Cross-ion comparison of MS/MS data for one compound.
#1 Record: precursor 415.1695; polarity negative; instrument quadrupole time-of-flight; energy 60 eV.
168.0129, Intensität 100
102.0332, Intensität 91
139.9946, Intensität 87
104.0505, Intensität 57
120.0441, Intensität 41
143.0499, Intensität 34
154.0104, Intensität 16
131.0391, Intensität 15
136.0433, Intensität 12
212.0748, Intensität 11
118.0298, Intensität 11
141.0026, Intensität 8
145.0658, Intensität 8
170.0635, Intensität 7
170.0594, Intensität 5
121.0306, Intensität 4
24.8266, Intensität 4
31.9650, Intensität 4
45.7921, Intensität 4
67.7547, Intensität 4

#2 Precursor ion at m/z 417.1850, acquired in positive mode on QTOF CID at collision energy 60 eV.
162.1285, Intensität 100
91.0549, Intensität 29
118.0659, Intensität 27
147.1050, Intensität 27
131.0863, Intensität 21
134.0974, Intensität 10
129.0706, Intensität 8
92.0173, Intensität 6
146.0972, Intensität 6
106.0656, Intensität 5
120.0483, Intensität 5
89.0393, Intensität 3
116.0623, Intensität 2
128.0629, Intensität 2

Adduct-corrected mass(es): 416.1768 from 415.1695 as [M-H]-, 416.1777 from 417.1850 as [M+H]+.
Q: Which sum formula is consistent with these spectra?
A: C22H28N2O4S
Q: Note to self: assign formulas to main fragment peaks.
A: from the [M+H]+ precursor, 162.1285 C11H16N+, 147.1050 C10H13N+, 131.0863 C10H11+, 118.0659 C8H8N+, 91.0549 C7H7+
Q: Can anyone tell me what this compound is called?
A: N-{[4-(diethylsulfamoyl)phenyl]methyl}-2-hydroxy-1,2,3,4-tetrahydronaphthalene-2-carboxamide
Q: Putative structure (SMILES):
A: C(C)N(CC)S(=O)(=O)c1ccc(CNC(=O)C2(O)CCc3ccccc3C2)cc1
